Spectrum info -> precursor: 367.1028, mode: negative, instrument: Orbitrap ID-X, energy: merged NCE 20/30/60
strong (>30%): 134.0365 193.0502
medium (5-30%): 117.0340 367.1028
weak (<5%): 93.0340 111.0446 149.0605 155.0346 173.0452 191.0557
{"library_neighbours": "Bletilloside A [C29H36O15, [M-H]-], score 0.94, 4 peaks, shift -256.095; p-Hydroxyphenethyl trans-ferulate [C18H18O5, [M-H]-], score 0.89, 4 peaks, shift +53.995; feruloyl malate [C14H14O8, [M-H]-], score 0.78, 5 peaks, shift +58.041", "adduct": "[M-H]-", "neutral_mass": "368.1107", "candidate_formulas": "C17H20O9 (-1.8 ppm), C13H25ClN4O2S2 (-1.8 ppm), C19H23ClFO2P (-2.0 ppm), C13H17ClN8O3 (-3.1 ppm); 62 CHNOPSFCl formulas within 5 ppm", "formula": "C17H20O9", "fragments": "193.0502 C10H9O4-, 173.0452 C7H9O5-, 149.0605 C9H9O2-, 134.0365 C8H6O2-, 117.0340 C8H5O-", "rdbe": "8", "np_class": "Shikimates and Phenylpropanoids / Phenylpropanoids (C6-C3) / Cinnamic acids and derivatives", "name": "3-Feruloylquinic acid", "smiles": "COc1cc(C=CC(=O)OC2CC(O)(C(=O)O)CC(O)C2O)ccc1O", "reported_from": "Coffea canephora, Artemisia annua, among others"}
